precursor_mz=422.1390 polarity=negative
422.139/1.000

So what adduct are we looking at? [M-H]-. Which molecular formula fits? C19H25N3O6S. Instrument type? Orbitrap ID-X. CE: NCE 20.
